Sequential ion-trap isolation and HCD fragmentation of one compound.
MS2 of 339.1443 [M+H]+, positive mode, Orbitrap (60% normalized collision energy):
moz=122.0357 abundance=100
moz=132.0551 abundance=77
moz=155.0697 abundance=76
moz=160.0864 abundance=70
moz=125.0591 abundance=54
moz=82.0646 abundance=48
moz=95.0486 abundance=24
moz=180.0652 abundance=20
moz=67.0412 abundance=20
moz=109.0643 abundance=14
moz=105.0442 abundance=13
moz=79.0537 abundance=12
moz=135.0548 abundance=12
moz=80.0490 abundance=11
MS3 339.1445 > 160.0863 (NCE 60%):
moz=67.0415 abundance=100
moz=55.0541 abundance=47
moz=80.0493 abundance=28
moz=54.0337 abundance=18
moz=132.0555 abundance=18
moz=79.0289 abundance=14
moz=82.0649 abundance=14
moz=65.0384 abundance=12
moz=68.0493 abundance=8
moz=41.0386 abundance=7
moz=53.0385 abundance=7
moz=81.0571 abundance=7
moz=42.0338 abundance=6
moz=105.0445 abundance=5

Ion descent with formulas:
C18H19N4O3+ -(C9H9NO3)-> C9H10N3+
Formula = C18H18N4O3
Smiles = COc1cc(NC(=O)c2ccc3nc(C4CC4)cn3n2)cc(OC)c1
